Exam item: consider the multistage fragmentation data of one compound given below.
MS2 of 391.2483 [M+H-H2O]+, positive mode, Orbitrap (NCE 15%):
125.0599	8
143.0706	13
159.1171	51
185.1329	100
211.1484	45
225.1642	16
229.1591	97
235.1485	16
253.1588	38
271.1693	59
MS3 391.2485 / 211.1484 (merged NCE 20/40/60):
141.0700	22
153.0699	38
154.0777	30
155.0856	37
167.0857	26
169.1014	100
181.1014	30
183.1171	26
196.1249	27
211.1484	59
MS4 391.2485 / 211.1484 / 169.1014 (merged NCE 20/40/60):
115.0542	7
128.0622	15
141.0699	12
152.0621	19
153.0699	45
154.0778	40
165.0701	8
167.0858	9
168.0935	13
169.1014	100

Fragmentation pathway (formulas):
C23H35O5+, minus C7H16O5 gives C16H19+, minus C3H6 gives C13H13+
1. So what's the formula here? C23H36O6
2. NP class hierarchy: Polyketides; Cyclic polyketides
3. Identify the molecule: Mevinic acid
4. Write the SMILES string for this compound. CCC(C)C(=O)OC1CCC=C2C=CC(C)C(CCC(O)CC(O)CC(=O)O)C21
